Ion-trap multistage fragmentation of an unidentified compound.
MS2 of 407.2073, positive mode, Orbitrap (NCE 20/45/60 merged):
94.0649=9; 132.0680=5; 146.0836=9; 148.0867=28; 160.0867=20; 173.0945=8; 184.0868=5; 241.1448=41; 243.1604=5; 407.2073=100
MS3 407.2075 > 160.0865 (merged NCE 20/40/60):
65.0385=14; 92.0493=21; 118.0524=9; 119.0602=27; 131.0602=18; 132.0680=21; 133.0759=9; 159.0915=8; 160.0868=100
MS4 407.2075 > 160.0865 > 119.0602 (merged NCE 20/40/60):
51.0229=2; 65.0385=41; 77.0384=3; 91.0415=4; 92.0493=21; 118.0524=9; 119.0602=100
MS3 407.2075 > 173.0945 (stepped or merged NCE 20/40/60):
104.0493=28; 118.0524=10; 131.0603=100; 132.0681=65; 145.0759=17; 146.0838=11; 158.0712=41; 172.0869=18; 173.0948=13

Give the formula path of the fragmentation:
C23H27N4O3+ -(C14H17NO3)-> C9H10N3+ -(C2H3N)-> C7H7N2+
C23H27N4O3+ -(C13H16NO3)-> C10H11N3+
1. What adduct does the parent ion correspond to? [M+H]+
2. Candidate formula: C23H26N4O3
3. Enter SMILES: COc1ccccc1OCC(=O)N1CC2CN(c3nc4ccccc4n3C)CC2C1
